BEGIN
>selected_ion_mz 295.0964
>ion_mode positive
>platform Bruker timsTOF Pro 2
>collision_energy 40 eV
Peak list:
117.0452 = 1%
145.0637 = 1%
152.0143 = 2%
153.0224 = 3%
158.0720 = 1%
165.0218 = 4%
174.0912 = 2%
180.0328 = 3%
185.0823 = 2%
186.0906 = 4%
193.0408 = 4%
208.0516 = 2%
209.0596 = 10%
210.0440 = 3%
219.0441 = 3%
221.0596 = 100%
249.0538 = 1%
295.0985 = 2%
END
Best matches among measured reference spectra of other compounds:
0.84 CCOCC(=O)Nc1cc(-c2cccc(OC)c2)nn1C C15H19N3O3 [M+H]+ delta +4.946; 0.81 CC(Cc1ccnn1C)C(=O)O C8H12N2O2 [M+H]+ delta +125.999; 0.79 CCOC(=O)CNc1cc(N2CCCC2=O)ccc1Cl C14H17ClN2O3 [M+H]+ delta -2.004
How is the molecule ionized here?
[M+H]+
Exact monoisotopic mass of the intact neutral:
294.0884
Formulas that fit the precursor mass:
C13H15ClN4O2 (+2.6 ppm), C11H11F5N4 (-4.3 ppm), C10H18F4O3S (-7.3 ppm), C16H13F3O2 (+8.0 ppm), C16H11FN4O (-8.7 ppm); 47 CHNOPSFCl formulas within 10 ppm
From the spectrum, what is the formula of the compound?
C13H15ClN4O2
Which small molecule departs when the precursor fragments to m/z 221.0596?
C3H6O2
List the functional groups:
amide; benzene ring; aryl chloride
Structure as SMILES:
CCOCC(=O)Nc1ccc(-c2n[nH]c(C)n2)c(Cl)c1
Structure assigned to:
N-[3-chloro-4-(5-methyl-1H-1,2,4-triazol-3-yl)phenyl]-2-ethoxyacetamide
